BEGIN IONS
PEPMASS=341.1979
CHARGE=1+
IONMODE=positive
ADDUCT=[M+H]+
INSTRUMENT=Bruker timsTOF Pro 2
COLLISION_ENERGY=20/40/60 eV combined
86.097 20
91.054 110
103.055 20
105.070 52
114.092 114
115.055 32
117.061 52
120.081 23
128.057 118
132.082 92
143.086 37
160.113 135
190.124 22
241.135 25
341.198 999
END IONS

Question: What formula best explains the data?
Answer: C19H24N4O2
Question: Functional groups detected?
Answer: amide, benzene ring, morpholine
Question: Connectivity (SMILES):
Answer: CC1(C)COC(c2ccccc2)CN1C(=O)Cn1cc(C2CC2)nn1
